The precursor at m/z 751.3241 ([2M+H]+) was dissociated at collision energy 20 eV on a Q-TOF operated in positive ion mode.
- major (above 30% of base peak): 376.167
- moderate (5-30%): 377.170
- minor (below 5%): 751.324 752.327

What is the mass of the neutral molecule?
375.1583
What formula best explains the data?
C22H21N3O3
